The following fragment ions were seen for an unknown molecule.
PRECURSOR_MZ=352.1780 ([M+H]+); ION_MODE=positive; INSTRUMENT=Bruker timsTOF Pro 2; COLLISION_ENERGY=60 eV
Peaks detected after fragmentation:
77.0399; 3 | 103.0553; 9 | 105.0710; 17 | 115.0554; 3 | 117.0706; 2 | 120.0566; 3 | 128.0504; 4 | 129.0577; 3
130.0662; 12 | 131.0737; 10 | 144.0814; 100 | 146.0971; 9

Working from [M+H]+: M = 352.1780 - 1.0073 = 351.1707 Da.
Of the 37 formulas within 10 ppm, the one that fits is C19H21N5O2 (+3.4 ppm, RDBE 12).
Proposed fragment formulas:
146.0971 C10H12N+, loss of C9H10N4O2
144.0814 C10H10N+, loss of C9H12N4O2
131.0737 C9H9N+, loss of C10H13N4O2
130.0662 C9H8N+, loss of C10H14N4O2
128.0504 C9H6N+, loss of C10H16N4O2
105.0710 C8H9+, loss of C11H13N5O2
103.0553 C8H7+, loss of C11H15N5O2
These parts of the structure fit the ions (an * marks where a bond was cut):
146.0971 *C1CN(C)Cc2ccccc21
144.0814 *C1CN(C)Cc2ccccc21
131.0737 *C1CN(*)Cc2ccccc21
130.0662 *C1CN(*)Cc2ccccc21
Match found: C19H21N5O2 / Cc1oc(-c2cnn(C)c2)nc1C(=O)NC1CN(C)Cc2ccccc21
WARNING: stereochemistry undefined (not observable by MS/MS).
